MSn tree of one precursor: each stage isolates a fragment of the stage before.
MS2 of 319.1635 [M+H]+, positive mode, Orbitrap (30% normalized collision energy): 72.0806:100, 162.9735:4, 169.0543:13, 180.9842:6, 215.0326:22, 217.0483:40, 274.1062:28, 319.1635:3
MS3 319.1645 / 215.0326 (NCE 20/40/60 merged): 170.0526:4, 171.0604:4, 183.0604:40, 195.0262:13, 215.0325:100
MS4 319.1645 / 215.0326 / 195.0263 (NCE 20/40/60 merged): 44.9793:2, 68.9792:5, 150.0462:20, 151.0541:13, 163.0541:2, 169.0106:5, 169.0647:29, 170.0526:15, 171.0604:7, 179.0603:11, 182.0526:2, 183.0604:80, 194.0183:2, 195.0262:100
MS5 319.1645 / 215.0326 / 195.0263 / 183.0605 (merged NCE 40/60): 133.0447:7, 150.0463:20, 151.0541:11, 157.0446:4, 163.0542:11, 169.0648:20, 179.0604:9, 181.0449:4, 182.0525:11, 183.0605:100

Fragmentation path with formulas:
C18H24FN2S+, minus C5H16N2 gives C13H8FS+, minus FH gives C13H7S+
{"formula": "C18H23FN2S", "smiles": "CN(C)CCN(C)Cc1ccccc1Sc1ccccc1F"}
